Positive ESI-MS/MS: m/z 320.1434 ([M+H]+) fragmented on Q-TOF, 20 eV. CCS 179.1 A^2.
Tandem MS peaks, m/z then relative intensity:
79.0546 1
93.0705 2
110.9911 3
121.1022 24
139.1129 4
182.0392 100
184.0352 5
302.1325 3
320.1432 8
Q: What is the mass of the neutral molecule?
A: 319.1354
Q: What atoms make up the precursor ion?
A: C16H22N3O2S+
Q: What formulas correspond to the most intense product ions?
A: 182.0392 C7H8N3OS+, 139.1129 C9H15O+, 121.1022 C9H13+
Q: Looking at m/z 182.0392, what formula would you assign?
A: C7H8N3OS+
Q: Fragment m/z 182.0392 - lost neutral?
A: C9H14O
Q: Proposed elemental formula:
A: C16H21N3O2S
Q: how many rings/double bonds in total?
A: 8
Q: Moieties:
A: amide, thiophene
Q: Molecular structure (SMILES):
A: O=C(CCC1CCCCC1)NCc1noc(-c2cccs2)n1
Q: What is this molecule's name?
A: 3-cyclohexyl-N-{[5-(thiophen-2-yl)-1,2,4-oxadiazol-3-yl]methyl}propanamide
